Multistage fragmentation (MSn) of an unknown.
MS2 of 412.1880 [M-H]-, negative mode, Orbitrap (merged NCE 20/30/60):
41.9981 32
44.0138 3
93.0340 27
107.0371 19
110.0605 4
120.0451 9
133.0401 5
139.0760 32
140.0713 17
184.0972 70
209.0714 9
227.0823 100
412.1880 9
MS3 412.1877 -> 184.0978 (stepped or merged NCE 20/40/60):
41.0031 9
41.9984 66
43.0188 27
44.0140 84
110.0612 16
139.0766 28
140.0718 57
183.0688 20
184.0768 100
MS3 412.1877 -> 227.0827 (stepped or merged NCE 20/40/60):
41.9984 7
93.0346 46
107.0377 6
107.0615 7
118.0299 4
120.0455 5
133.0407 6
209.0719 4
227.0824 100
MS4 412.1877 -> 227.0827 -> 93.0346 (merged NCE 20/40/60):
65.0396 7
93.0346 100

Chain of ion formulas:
C22H26N3O5- -(C13H12N2O2)-> C9H14NO3-
C22H26N3O5- -(C9H15NO3)-> C13H11N2O2- -(C7H6N2O)-> C6H5O-
Formula: C22H27N3O5
Smiles: NC(=O)c1ccccc1Oc1ccc(NC(=O)NC(CCO)C2CCOCC2)cc1
